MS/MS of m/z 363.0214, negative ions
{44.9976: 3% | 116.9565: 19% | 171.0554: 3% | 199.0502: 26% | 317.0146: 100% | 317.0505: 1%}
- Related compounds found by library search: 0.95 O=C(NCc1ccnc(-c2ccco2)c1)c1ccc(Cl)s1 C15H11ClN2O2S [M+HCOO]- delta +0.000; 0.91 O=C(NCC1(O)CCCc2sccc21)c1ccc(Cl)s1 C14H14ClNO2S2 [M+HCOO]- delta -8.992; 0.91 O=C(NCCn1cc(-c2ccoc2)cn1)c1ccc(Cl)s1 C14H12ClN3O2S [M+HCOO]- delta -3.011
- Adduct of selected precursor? [M+HCOO]-
- Uncharged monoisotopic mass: 318.0230
- Determine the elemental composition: C15H11ClN2O2S
- The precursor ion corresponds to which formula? C16H12ClN2O4S-
- Major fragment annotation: 317.0146 C15H10ClN2O2S-; 116.9565 C4H2ClS-
- Write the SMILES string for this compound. O=C(NCc1cncc(-c2ccoc2)c1)c1ccc(Cl)s1
- Instrument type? Orbitrap ID-X
- CE: NCE 20%
